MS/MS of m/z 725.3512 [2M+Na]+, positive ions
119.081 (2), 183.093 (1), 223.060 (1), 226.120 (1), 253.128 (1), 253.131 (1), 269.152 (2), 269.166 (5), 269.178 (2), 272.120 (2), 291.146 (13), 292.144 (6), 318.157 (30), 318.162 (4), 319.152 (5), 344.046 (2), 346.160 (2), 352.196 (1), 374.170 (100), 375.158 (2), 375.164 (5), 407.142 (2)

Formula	C18H21N7O
Groups	amide, benzene ring, piperazine
Smiles	CC(C)(C(=O)N1CCN(c2ccc3nnnn3n2)CC1)c1ccccc1
Name	2-methyl-2-phenyl-1-(4-{[1,2,3,4]tetrazolo[1,5-b]pyridazin-6-yl}piperazin-1-yl)propan-1-one
Instrument	Bruker timsTOF Pro 2
Collision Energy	40 eV
Ccs	253.6
